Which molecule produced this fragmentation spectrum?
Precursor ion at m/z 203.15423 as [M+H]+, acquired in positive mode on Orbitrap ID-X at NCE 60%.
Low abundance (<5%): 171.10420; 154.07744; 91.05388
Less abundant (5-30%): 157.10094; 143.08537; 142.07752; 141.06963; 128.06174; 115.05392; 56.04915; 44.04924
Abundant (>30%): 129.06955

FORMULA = C13H18N2
GROUPS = primary amine; secondary amine; benzene ring; piperidine
SMILES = NC1c2ccccc2CC12CCNCC2
